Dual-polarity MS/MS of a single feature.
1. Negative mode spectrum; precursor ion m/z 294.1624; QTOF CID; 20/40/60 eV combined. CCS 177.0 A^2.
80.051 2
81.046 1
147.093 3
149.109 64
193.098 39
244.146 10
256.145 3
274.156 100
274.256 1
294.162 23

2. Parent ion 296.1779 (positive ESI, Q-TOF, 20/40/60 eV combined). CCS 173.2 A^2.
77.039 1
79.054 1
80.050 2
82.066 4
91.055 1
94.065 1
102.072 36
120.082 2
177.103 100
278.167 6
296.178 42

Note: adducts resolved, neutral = 295.1697 from 294.1624 as [M-H]-, 295.1706 from 296.1779 as [M+H]+.
{"formula": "C15H22FN3O2", "fragments": "from the [M+H]+ precursor, 278.167 C15H21FN3O+; 102.072 C5H9FN+; 82.066 C5H8N+", "smiles": "O=C(c1cc(C2CCCCC2)n[nH]1)N1CC(F)CC1CO"}
